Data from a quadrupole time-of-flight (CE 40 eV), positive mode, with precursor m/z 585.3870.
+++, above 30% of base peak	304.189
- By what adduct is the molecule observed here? [2M+Na]+
- Mass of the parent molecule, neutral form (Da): 281.1991
- What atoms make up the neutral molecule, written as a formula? C16H27NO3
